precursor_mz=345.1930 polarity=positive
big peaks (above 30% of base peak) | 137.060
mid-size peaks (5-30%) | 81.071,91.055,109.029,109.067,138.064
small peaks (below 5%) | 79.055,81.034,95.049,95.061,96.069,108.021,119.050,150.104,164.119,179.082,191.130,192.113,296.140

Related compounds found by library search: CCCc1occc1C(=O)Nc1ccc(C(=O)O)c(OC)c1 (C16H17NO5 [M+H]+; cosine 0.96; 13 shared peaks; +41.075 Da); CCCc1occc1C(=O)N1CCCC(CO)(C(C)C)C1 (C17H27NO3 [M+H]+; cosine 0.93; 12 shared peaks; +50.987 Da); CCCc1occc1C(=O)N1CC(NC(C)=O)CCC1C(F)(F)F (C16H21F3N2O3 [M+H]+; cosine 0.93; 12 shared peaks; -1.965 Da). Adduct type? [M+H]+. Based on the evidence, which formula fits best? C18H24N4O3. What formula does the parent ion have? C18H25N4O3+. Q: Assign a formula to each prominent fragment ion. 137.060 C8H9O2+, 119.050 C8H7O+, 109.067 C7H9O+, 109.029 C6H5O2+, 96.069 C5H8N2+, 91.055 C7H7+, 81.071 C6H9+, 79.055 C6H7+. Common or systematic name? N-[(2R,3R)-1-methyl-2-(1-methyl-1H-pyrazol-5-yl)-6-oxopiperidin-3-yl]-2-propylfuran-3-carboxamide. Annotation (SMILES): CCCc1occc1C(=O)NC1CCC(=O)N(C)C1c1ccnn1C. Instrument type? Bruker timsTOF Pro 2. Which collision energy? 40 eV. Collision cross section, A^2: 184.7.
